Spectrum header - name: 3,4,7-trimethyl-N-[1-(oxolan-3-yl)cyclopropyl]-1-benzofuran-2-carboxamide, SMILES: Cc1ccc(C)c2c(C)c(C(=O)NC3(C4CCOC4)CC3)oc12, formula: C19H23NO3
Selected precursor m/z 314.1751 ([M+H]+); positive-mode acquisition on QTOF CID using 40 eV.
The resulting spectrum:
strong (>30%): 187.076 [C12H11O2+]
medium (5-30%): 91.055 [C7H7+] 116.063 [C9H8+] 131.086 [C10H11+]
weak (<5%): 111.081 [C7H11O+] 115.055 [C9H7+] 129.070 [C10H9+] 159.081 [C11H11O+]
Ion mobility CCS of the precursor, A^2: 177.1
